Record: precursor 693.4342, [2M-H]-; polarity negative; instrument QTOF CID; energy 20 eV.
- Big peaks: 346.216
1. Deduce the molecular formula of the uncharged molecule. C19H29N3O3
